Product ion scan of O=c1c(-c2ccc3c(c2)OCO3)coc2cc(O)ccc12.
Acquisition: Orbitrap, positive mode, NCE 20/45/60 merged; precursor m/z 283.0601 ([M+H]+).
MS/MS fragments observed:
mass <- c(89.0384, 141.0698, 169.0648, 183.0441, 197.0598, 225.0548, 253.0496, 283.0603)
h <- c(38, 125, 72, 37, 161, 365, 294, 999)
annotation <- c("C7H5+", NA, NA, NA, NA, "C14H9O3+", "C15H9O4+", "C16H11O5+")
